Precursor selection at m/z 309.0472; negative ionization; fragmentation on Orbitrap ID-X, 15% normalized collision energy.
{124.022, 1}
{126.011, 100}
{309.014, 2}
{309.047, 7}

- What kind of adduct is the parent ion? [M-H]-
- Which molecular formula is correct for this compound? C14H15ClN2O2S
- SMILES: N(CC(OC)c1ccsc1)C(=O)Nc1ccccc1Cl
